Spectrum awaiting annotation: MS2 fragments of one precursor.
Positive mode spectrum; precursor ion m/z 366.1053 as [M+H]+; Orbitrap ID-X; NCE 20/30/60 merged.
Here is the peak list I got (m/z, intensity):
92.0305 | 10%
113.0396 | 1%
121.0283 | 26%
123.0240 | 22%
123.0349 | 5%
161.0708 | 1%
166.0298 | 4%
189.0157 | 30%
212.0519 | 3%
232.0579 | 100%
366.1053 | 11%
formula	C17H14F3N3O3
smiles	O=C(NCCn1cc(-c2ccco2)cn1)c1ccccc1OC(F)(F)F
